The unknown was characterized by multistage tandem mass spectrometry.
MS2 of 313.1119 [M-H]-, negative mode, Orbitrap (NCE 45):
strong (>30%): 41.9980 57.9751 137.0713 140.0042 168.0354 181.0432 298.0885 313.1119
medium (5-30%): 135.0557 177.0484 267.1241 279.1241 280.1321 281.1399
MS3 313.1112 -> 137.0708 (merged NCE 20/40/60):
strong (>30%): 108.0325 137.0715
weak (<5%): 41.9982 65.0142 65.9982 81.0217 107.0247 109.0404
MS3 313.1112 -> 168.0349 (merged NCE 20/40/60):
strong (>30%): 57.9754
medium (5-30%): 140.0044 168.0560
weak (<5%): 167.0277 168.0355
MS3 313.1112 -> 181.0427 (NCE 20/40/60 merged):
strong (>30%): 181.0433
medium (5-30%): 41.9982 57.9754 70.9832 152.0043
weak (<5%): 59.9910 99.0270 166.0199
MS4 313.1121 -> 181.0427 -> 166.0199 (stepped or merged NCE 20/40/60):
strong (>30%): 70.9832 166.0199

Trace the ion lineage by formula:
C16H17N4OS- -(C8H8N2)-> C8H9N2OS- -(CH3)-> C7H6N2OS-
Q: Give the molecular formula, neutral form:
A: C16H18N4OS
Q: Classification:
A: Organoheterocyclic compounds / Benzimidazoles
Q: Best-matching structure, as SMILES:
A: CCCc1cc(=O)nc(SCc2nc3ccccc3n2C)[nH]1
